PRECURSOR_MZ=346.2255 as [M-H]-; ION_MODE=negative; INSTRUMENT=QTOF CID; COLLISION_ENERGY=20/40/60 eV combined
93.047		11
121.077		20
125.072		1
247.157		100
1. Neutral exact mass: 347.2321
2. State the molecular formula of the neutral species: C18H29N5O2
3. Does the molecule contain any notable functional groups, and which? amide; urea; piperidine; pyrimidine
4. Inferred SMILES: CC(C)c1ncncc1C(=O)NC1CCN(C(=O)NC(C)(C)C)CC1
